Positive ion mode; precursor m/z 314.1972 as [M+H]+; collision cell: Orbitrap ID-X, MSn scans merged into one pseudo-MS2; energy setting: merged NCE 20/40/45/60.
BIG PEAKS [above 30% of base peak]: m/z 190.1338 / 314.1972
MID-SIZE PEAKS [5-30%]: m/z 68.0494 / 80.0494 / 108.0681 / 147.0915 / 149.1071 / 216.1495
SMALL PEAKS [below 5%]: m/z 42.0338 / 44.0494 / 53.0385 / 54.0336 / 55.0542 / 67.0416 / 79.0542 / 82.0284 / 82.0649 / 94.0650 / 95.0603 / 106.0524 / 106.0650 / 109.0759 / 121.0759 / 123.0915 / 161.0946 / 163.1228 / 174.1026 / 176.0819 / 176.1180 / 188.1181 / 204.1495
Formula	C17H23N5O
Fragments	216.1495 C13H18N3+; 190.1338 C11H16N3+; 108.0681 C6H8N2+; 80.0494 C5H6N+; 68.0494 C4H6N+
Smiles	Cc1nc(C2CC2)nc(N2CCN(Cc3cocn3)CC2)c1C
Name	2-cyclopropyl-4,5-dimethyl-6-{4-[(1,3-oxazol-4-yl)methyl]piperazin-1-yl}pyrimidine
